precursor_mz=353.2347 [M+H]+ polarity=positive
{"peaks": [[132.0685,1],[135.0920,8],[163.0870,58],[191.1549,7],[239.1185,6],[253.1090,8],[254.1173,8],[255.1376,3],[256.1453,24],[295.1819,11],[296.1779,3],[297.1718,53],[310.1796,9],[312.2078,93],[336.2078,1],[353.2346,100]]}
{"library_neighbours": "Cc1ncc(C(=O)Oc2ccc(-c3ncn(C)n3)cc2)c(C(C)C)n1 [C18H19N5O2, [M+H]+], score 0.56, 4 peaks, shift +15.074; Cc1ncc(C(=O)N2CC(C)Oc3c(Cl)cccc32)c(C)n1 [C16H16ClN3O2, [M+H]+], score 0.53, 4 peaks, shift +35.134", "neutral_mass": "352.2263", "formula": "C21H28N4O", "fragments": "297.1718 C17H21N4O+; 256.1453 C15H18N3O+; 163.0870 C9H11N2O+", "rdbe": "10", "groups": "amide; aniline nitrogen; benzene ring; pyrimidine", "smiles": "Cc1ncc(C(=O)N2CCN(C(C)(C)C)c3ccccc32)c(C(C)C)n1", "instrument": "Bruker timsTOF Pro 2", "collision_energy": "20 eV", "ccs": "187.7"}
